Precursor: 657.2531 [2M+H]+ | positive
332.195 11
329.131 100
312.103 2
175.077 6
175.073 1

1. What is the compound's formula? C18H17FN2O3
2. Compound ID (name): 2-fluoro-5-[2-(3-methoxyphenyl)cyclopropaneamido]benzamide
3. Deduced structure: c1ccc(C2CC2C(=O)Nc2ccc(F)c(C(N)=O)c2)cc1OC
4. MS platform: Bruker timsTOF Pro 2
5. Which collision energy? 20 eV
6. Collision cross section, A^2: 243.8
